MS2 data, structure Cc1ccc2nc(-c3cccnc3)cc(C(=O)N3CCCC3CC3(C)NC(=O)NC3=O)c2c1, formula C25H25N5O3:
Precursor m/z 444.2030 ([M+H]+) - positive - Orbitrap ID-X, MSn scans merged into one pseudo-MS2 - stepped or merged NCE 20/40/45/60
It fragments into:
[
* (247.0867,17) = C16H11N2O+
* (219.0918,100) = C15H11N2+
* (218.0840,34) = C15H10N2+
* (217.0762,14) = C15H9N2+
* (216.0684,4) = C15H8N2+
* (204.0683,13) = C14H8N2+
* (203.0605,9) = C14H7N2+
* (191.0730,8)
* (190.0652,10) = C14H8N+
* (165.0700,4)
* (163.0542,3)
* (142.0651,12) = C10H8N+
* (116.0495,3)
* (115.0542,15)
* (89.0386,8) = C7H5+
* (87.0229,3)
]
